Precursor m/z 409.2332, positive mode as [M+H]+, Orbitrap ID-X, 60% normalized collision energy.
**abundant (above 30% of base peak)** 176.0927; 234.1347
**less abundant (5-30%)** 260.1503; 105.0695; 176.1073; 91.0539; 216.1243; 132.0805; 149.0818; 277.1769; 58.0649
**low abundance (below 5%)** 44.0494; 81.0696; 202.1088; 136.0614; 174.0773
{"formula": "C22H28N6O2", "smiles": "CC1CN(c2ncnc3c2cnn3CCNC(=O)CCc2ccccc2)CC(C)O1"}
